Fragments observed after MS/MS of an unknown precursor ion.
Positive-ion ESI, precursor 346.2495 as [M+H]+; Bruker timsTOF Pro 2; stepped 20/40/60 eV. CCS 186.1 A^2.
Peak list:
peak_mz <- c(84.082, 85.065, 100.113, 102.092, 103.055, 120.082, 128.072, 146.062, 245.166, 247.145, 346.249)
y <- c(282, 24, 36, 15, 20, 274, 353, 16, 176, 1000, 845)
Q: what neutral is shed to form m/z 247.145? C6H13N
Formula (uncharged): C20H31N3O2
Index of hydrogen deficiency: 7
Present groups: alcohol, tertiary amine, urea, benzene ring, piperidine
Compound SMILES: CC1CCN(C(CNC(=O)N2CCCC(O)C2)c2ccccc2)CC1
Any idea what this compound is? 3-hydroxy-N-[2-(4-methylpiperidin-1-yl)-2-phenylethyl]piperidine-1-carboxamide
